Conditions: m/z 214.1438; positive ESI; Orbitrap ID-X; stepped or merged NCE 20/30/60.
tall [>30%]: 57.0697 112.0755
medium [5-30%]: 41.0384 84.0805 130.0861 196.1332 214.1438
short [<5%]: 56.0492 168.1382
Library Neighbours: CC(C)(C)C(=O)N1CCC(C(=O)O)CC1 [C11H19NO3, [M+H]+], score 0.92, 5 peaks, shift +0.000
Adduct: [M+H]+
Formula: C11H19NO3
Fragments: 196.1332 C11H18NO2+; 130.0861 C6H12NO2+; 112.0755 C6H10NO+; 84.0805 C5H10N+; 57.0697 C4H9+; 56.0492 C3H6N+; 41.0384 C3H5+
Neutral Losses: H2O (water) to 196.1332
Diagnostic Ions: 84.0805 = tetrahydropyridinium (piperidine type), 57.0697 = butyl cation
Smiles: CC(C)(C)C(=O)N1CCCC(C(=O)O)C1
Name: 1-(2,2-dimethylpropanoyl)piperidine-3-carboxylic acid
